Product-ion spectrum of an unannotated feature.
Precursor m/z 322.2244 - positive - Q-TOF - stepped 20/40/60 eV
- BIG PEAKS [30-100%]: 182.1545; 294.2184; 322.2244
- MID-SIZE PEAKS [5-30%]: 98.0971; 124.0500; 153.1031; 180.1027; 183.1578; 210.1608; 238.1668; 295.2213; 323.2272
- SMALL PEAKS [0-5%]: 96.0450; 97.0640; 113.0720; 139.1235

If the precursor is [M+H]+, then M = 322.2244 - 1.0073 = 321.2171 Da.
Got 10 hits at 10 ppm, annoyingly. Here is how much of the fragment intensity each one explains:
C16H27N5O2 +2.0 ppm, 86%
C11H28ClN9 +4.7 ppm, 75%
C14H26F3N5 +9.6 ppm, 82%
The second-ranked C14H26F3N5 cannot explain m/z 180.1027, whereas C16H27N5O2 assigns it as C10H14NO2+.
Selected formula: C16H27N5O2 (error +2.0 ppm, RDBE 6).
Formulas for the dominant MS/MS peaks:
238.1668 C11H20N5O+, loss of C5H8O
182.1545 C11H20NO+, loss of C5H8N4O
180.1027 C10H14NO2+, loss of C6H14N4
153.1031 C8H13N2O+, loss of C8H15N3O
124.0500 C5H6N3O+, loss of C11H22N2O
98.0971 C6H12N+, loss of C10H16N4O2
97.0640 C6H9O+, loss of C10H19N5O
Answer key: 1-{3,5-dimethyl-4-[2-(1-methyl-1H-1,2,3-triazol-5-yl)acetyl]piperazin-1-yl}-2,2-dimethylpropan-1-one (C16H27N5O2); SMILES CC1CN(C(=O)C(C)(C)C)CC(C)N1C(=O)Cc1cnnn1C
